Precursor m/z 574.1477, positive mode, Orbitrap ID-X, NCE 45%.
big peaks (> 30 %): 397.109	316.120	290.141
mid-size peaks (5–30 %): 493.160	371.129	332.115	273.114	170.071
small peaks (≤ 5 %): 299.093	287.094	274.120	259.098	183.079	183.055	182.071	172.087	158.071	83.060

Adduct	[M+H]+
Neutral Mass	573.1406
Candidate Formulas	C25H22F3N7O4S (-0.3 ppm), C30H25ClFN5O2S (+0.5 ppm), C21H32ClF3N5O2PS2 (+5.0 ppm); 336 CHNOPSFCl formulas within 5 ppm
Formula	C25H22F3N7O4S
Fragments	493.160 C25H20F3N6O2+; 172.087 C10H10N3+; 170.071 C10H8N3+
Class	Organonitrogen compounds / Amines
Groups	aniline nitrogen, sulfonamide, urea, benzene ring, pyrimidine, trifluoromethyl
Smiles	CN(c1ccc(NC(=O)Nc2ccc(OC(F)(F)F)cc2)cc1)c1ccnc(Nc2cccc(S(N)(=O)=O)c2)n1
